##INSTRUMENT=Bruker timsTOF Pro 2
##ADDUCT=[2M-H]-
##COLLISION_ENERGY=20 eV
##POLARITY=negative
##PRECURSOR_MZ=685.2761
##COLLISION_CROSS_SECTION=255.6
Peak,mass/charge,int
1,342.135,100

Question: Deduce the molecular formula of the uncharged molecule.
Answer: C19H21NO5
Question: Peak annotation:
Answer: 342.135 C19H20NO5-
